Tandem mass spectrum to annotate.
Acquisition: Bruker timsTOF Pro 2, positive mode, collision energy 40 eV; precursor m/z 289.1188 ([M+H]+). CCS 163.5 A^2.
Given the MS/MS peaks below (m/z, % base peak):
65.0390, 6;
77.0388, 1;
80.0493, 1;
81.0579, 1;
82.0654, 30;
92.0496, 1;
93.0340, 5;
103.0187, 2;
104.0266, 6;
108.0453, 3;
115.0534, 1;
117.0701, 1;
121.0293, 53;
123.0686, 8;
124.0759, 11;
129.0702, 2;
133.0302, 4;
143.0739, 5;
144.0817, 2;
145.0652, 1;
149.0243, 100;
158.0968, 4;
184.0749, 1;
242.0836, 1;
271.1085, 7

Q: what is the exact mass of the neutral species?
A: 288.1110
Q: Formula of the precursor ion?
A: C15H17N2O4+
Q: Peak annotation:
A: 149.0243 C8H5O3+, 124.0759 C7H10NO+, 123.0686 C7H9NO+, 121.0293 C7H5O2+, 82.0654 C5H8N+
Q: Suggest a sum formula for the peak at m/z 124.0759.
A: C7H10NO+
Q: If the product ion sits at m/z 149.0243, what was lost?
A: C7H12N2O
Q: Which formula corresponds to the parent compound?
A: C15H16N2O4
Q: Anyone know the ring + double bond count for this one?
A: 9
Q: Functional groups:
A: carboxylic acid, amide, benzene ring
Q: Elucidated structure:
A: Cc1noc(C)c1CCNC(=O)c1cccc(C(=O)O)c1
